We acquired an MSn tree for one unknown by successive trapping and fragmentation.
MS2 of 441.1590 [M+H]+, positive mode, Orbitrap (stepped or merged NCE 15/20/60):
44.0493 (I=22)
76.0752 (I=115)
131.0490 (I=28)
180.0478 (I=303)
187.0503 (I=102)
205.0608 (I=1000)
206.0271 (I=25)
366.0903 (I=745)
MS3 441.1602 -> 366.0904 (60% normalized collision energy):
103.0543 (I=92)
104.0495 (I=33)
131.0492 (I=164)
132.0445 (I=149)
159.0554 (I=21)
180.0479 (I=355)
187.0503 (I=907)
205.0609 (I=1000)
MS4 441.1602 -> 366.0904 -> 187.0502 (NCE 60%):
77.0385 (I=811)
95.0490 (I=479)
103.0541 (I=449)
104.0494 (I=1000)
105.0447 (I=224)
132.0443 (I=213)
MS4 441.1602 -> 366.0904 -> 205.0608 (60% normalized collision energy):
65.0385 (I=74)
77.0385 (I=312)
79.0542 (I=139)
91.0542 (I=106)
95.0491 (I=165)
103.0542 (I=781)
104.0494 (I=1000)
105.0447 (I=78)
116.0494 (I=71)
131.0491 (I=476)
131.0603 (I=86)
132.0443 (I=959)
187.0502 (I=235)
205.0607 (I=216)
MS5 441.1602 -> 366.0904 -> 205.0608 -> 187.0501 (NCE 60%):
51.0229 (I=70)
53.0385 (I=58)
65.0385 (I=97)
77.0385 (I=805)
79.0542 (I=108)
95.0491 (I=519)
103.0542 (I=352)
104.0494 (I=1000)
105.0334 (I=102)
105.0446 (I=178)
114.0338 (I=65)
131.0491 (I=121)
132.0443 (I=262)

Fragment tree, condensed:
C22H25N4O4S+ -(C3H9NO)-> C19H16N3O3S+ -(C9H9NOS)-> C10H7N2O2+
Formula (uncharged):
C22H24N4O4S
Canonical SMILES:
COCCNC(=O)c1c(NC(=O)c2cc(-c3ccccc3O)n[nH]2)sc2c1CCCC2
